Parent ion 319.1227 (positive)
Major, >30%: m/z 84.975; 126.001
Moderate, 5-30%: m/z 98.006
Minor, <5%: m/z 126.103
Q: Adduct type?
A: [M+H]+
Q: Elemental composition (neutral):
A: C15H18N4O2S
Q: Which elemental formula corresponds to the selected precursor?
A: C15H19N4O2S+
Q: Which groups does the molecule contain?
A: amide, piperidine
Q: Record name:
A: 3-(5-cyclopropyl-1,2,4-oxadiazol-3-yl)-1-(3-methyl-1,2-thiazole-4-carbonyl)piperidine
Q: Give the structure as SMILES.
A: Cc1nscc1C(=O)N1CCCC(c2noc(C3CC3)n2)C1
Q: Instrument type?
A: Bruker timsTOF Pro 2
Q: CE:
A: 60 eV
Q: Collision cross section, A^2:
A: 171.2
